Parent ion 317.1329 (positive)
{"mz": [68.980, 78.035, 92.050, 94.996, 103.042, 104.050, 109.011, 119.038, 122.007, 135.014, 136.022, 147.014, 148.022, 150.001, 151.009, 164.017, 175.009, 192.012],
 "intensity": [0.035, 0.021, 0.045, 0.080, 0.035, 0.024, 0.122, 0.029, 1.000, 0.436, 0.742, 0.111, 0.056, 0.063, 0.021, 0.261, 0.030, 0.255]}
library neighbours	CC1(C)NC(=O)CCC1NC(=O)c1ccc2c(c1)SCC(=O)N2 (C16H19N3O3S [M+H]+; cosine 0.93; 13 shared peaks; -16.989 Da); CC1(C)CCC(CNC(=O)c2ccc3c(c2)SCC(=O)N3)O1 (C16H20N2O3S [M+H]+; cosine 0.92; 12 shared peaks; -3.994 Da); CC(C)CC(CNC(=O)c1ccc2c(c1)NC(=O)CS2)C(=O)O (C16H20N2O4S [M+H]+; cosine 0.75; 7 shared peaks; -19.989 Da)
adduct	[M+H]+
neutral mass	316.1245
candidate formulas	C15H25O3PS (-1.8 ppm), C17H20N2O2S (+3.4 ppm), C13H24Cl2F2N2 (-9.0 ppm); 52 CHNOPSFCl formulas within 10 ppm
formula	C17H20N2O2S
fragments	192.012 C9H6NO2S+, 164.017 C8H6NOS+, 136.022 C7H6NS+, 135.014 C7H5NS+, 122.007 C6H4NS+
groups	amide; lactam; thioether; benzene ring
smiles	CC(C1CC1)N(C(=O)c1ccc2c(c1)SCC(=O)N2)C1CC1
name	N-cyclopropyl-N-(1-cyclopropylethyl)-3-oxo-3,4-dihydro-2H-1,4-benzothiazine-7-carboxamide
instrument	Bruker timsTOF Pro 2
collision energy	60 eV
ccs	177.2
